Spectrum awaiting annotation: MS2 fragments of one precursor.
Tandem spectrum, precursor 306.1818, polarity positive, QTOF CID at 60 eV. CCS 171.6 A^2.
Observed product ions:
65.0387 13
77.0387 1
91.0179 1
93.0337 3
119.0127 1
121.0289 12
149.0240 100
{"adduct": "[M+H]+", "formula": "C16H23N3O3", "smiles": "CC(CNC(=O)c1cccc2c1OCO2)N1CCN(C)CC1"}
